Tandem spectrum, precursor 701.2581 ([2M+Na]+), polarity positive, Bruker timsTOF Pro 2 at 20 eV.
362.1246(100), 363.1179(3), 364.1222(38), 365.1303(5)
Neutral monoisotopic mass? 339.1350
Determine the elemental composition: C16H22ClN3O3
